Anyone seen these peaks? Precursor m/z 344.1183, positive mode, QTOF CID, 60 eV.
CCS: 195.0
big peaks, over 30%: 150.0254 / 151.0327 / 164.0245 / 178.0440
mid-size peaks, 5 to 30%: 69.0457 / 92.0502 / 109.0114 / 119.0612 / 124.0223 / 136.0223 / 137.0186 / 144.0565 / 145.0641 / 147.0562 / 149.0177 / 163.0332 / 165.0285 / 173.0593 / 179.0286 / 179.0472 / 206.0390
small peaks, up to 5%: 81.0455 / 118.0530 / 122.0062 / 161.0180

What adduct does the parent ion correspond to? [M+H]+. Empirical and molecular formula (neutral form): C16H17N5O2S. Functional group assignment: amide, benzene ring, imidazole, thiazole. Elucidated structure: CCCC(=O)Nc1nc2ccc(NC(=O)Cn3ccnc3)cc2s1. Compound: N-{6-[2-(1H-imidazol-1-yl)acetamido]-1,3-benzothiazol-2-yl}butanamide.
